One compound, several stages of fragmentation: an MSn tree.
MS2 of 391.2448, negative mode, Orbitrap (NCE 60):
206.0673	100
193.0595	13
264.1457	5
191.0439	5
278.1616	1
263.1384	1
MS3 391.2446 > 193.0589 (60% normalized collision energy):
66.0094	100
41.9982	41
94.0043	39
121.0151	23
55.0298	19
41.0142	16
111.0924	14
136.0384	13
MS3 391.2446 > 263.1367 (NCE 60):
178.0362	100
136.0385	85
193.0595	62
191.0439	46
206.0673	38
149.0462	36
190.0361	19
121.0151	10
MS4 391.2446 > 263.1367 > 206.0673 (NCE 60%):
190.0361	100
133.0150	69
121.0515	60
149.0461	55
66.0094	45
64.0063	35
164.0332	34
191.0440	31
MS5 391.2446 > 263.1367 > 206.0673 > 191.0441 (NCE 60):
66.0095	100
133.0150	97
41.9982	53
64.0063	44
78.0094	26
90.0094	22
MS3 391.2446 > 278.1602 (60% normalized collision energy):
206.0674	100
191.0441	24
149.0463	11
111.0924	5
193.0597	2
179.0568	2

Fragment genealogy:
C19H31N6O3- -(C7H14NO)-> C12H17N5O2- -(C4H9)-> C8H8N5O2- -(CH3)-> C7H5N5O2-
C19H31N6O3- -(C6H11NO)-> C13H20N5O2-
Question: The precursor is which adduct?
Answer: [M-H]-
Question: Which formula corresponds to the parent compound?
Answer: C19H32N6O3
Question: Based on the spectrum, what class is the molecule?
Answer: Imidazopyrimidines / Purines and purine derivatives
Question: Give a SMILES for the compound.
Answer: CC(C)CCNC(=O)Cn1c(NCCC(C)C)nc2c1c(=O)n(C)c(=O)n2C
